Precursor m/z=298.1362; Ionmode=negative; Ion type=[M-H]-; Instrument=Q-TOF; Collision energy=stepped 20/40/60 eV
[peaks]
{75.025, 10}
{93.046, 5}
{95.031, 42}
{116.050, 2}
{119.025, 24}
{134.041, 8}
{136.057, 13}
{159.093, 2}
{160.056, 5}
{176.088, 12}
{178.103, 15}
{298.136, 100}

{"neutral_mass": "299.1434", "precursor_ion": "C17H17FN3O-", "fragments": "178.103 C11H13FN-; 119.025 C6H3N2O-; 95.031 C6H4F-", "formula": "C17H18FN3O", "rdbe": "10", "groups": "urea, benzene ring, pyridine, pyrrolidine, aryl fluoride", "smiles": "CC1CC(c2cccc(F)c2)N(C(=O)Nc2cccnc2)C1"}
